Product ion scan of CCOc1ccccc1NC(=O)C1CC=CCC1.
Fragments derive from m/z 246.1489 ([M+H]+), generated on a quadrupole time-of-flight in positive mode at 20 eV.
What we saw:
strong (>30%): 81.070 138.092
medium (5-30%): 79.054 109.065 110.062 246.149
weak (<5%): 109.052
